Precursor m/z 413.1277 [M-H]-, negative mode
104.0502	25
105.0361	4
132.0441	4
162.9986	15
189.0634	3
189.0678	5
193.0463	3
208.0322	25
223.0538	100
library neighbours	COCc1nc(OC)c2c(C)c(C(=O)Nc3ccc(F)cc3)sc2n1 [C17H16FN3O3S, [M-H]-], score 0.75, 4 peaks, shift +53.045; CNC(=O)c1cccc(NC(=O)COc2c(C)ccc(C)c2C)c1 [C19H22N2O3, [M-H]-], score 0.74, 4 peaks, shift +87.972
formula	C20H22N4O4S
fragments	223.0538 C10H11N2O2S-; 189.0678 C10H9N2O2-; 132.0441 C8H6NO-; 104.0502 C7H6N-
smiles	CNC(=O)C(NC(=O)c1sc2nc(COC)nc(OC)c2c1C)c1ccccc1
instrument	Bruker timsTOF Pro 2
collision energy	40 eV
ccs	214.4
